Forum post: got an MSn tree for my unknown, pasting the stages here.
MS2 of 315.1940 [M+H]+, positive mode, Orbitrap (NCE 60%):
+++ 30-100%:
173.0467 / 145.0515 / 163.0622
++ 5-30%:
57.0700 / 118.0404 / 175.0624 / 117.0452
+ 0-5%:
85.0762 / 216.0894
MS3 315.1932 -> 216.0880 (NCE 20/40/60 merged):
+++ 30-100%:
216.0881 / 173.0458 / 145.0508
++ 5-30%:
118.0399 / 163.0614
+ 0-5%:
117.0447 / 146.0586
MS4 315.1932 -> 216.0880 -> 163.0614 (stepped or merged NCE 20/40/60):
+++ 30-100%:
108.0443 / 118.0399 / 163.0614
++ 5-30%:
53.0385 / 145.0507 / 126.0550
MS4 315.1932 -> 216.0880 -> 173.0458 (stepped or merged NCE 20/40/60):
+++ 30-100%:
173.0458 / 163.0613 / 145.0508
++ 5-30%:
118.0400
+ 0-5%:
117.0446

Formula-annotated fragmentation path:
C16H23N6O+ -(C6H13N)-> C10H10N5O+ -(C3H3N)-> C7H7N4O+
C16H23N6O+ -(C6H13N)-> C10H10N5O+ -(C2H5N)-> C8H5N4O+
Q: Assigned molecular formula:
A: C16H22N6O
Q: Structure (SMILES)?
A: CC(C)(C)N1CCN(C(=O)c2ccc(-c3nc[nH]n3)nc2)CC1
Q: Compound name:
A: 1-tert-butyl-4-[6-(1H-1,2,4-triazol-3-yl)pyridine-3-carbonyl]piperazine
